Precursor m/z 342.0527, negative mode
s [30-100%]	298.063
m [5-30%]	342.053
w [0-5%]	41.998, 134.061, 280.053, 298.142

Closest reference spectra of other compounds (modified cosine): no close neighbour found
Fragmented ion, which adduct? [M-H]-
Which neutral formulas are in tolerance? C13H15Cl2N5O2 (-0.9 ppm), C18H14ClNO4 (-3.4 ppm), C14H10ClN7O2 (+4.4 ppm); 48 CHNOPSFCl formulas within 5 ppm
Molecular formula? C18H14ClNO4
Main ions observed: 298.063 C17H13ClNO2-
Functional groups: lactone; amide; ketone; benzene ring; aryl chloride
What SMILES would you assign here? CC(=O)c1ccc(NC(=O)C2Cc3ccc(Cl)cc3C(=O)O2)cc1
Which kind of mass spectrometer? Orbitrap ID-X
CE: NCE 15
